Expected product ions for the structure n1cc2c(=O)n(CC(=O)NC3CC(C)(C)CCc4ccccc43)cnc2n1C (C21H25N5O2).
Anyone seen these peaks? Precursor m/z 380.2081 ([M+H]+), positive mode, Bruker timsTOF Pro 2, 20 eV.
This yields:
380.207 100 C21H26N5O2+
173.133 89 C13H17+
191.057 39 C8H7N4O2+
117.070 30 C9H9+
131.085 12 C10H11+
208.087 8
208.082 4 C8H10N5O2+
208.076 3
Ion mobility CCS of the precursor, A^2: 206.8
